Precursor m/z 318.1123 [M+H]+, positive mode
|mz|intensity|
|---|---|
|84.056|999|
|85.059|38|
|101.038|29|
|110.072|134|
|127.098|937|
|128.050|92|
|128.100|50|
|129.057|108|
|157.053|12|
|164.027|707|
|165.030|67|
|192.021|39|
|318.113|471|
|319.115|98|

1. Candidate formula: C15H16ClN5O
2. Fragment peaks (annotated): 164.027 C9H7ClN+, 127.098 C5H11N4+, 84.056 C3H6N3+
3. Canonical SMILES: CC(NC(=O)Cc1c[nH]c2cc(Cl)ccc12)c1nncn1C
4. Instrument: Bruker timsTOF Pro 2
5. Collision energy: stepped 20/40/60 eV
6. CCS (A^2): 172.5
